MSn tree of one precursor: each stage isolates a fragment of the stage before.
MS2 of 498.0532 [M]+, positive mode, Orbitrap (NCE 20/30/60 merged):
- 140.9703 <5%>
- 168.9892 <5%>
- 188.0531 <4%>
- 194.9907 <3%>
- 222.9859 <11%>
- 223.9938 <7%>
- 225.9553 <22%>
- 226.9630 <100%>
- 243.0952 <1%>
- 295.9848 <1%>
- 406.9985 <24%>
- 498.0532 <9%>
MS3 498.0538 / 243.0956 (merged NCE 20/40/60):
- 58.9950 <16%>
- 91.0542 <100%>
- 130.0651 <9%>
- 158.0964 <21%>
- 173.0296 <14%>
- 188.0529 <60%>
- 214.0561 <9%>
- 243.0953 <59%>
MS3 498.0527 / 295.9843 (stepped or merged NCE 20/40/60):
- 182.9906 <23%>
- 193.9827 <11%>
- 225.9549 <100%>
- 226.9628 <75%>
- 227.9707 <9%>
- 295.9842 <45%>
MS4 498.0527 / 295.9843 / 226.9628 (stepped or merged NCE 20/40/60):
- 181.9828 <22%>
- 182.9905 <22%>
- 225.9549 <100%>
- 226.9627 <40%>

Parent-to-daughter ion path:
C24H21ClN3OS3+, minus C12H12NS gives C12H9ClN2OS2+
{"formula": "C24H21ClN3OS3+", "smiles": "CCn1c(=Cc2scc[n+]2Cc2ccccc2)sc(=C2Sc3cc(Cl)ccc3N2C)c1=O"}
